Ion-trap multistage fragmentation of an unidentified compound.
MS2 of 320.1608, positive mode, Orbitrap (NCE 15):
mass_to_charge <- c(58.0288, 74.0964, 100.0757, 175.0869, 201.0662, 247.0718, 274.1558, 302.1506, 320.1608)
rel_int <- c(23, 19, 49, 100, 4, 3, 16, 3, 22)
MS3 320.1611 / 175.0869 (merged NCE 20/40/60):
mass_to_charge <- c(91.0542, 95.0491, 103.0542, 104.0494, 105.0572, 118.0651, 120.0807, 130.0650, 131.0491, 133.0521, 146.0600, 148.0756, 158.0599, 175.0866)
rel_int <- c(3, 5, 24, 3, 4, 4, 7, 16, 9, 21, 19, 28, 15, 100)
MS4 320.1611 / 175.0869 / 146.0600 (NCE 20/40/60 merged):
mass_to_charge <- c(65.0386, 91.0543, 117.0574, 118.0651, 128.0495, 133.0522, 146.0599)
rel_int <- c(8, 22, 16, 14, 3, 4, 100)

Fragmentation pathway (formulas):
C16H22N3O4+, minus C6H11NO3 gives C10H11N2O+, minus CH3N gives C9H8NO+
Q: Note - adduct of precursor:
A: [M+H]+
Q: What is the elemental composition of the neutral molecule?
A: C16H21N3O4
Q: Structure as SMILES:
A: O=C(O)C(Cc1c[nH]c2ccc(O)cc12)NC(=O)N(C)C(C)C
